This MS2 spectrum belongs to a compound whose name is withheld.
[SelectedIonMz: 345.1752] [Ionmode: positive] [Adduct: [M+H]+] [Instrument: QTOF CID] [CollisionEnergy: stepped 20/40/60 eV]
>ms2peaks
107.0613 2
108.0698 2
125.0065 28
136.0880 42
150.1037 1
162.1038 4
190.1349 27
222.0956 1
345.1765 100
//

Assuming [M+H]+, what neutral mass results? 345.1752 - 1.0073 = 344.1679 Da.
Mass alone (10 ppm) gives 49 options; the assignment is C18H24N4OS, error +2.4 ppm, RDBE 9.
Fragment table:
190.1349 C11H16N3+, loss of C7H9NOS
162.1038 C9H12N3+, loss of C9H13NOS
136.0880 C7H10N3+, loss of C11H15NOS
125.0065 C6H5OS+, loss of C12H20N4
Which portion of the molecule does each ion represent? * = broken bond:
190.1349 *C1CCN(c2cc(C)nc(C)n2)CC1
125.0065 *C(=O)c1ccc(C)s1
So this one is N-[1-(2,6-dimethylpyrimidin-4-yl)piperidin-4-yl]-N,5-dimethylthiophene-2-carboxamide, C18H24N4OS, with SMILES Cc1cc(N2CCC(N(C)C(=O)c3ccc(C)s3)CC2)nc(C)n1.
